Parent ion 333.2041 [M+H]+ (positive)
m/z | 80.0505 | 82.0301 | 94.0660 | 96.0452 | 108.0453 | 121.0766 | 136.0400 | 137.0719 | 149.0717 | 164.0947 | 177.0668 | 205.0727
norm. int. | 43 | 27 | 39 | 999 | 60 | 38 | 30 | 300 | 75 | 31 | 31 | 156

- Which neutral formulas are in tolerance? C13H25FN6O3 (-1.2 ppm), C16H24N6O2 (+2.3 ppm), C10H26F2N6O4 (-4.6 ppm), C11H24F4N6O (+6.2 ppm), C13H25F5N4 (-9.4 ppm); 28 CHNOPSFCl formulas within 10 ppm
- Which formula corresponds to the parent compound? C16H24N6O2
- Fragment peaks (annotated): 205.0727 C9H9N4O2+, 137.0719 C7H9N2O+, 108.0453 C6H6NO+, 96.0452 C5H6NO+, 80.0505 C5H6N+
- Give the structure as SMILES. Cc1cc(Cn2nnc(C(=O)NCC(C3CC3)N(C)C)c2C)on1
- Instrument: Bruker timsTOF Pro 2
- CE: 40 eV
- CCS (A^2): 188.5
